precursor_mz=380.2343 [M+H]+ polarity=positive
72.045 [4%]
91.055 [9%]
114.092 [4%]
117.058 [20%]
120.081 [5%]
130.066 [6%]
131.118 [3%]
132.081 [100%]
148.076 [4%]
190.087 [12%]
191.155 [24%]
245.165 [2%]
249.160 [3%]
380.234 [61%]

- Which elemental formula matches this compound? C23H29N3O2
- Structure, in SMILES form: CCCN(C(=O)CCNC(=O)Cc1ccccc1)C1CCCc2cccnc21
- Instrument: Bruker timsTOF Pro 2
- CE: stepped 20/40/60 eV
- Collision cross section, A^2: 188.2
